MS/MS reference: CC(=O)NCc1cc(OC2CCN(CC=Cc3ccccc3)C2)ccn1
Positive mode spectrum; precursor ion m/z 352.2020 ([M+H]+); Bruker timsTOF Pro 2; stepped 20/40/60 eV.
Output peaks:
**MAJOR [30-100%]** 115.0551 [C9H7+], 117.0707 [C9H9+]
**MODERATE [5-30%]** 91.0553 [C7H7+], 186.1284 [C13H16N+], 352.2025 [C21H26N3O2+]
**MINOR [0-5%]** 167.0820 [C8H11N2O2+]
